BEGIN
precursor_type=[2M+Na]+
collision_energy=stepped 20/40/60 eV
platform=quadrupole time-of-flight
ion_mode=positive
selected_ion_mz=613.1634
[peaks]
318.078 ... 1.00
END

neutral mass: 295.0878
formula: C14H17NO4S
